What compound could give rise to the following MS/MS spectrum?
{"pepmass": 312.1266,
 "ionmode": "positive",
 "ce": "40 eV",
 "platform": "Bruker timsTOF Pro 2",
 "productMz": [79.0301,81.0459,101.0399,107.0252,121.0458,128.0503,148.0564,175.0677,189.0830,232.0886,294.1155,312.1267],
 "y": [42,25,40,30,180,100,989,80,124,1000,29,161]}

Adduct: [M+H]+
Formula: C16H14FN5O
Groups: amide; benzene ring; imidazole; aryl fluoride
Smiles: Cc1nccn1-c1ccc(F)cc1CNC(=O)c1cnccn1
Name: N-{[5-fluoro-2-(2-methyl-1H-imidazol-1-yl)phenyl]methyl}pyrazine-2-carboxamide
